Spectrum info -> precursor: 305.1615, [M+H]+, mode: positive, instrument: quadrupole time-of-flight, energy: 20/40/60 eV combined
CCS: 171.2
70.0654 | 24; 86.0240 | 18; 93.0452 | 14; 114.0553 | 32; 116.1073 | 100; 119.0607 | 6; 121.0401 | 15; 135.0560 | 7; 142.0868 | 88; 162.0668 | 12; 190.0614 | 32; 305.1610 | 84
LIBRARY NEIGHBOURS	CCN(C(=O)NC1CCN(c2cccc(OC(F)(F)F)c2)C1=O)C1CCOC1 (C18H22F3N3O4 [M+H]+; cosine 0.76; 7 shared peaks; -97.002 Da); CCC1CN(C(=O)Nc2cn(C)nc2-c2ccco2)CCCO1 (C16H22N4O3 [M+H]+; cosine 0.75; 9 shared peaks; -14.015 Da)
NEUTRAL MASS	304.1535
CANDIDATE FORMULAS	C10H23F3N4OS (-0.8 ppm), C15H20N4O3 (+2.2 ppm), C11H24F3N2O2P (+4.8 ppm), C15H23ClF2N2 (+8.0 ppm); 20 CHNOPSFCl formulas within 10 ppm
FORMULA	C15H20N4O3
SMILES	o1cccc1-c1nn(C)cc1NC(=O)N1CCC(OCC)C1
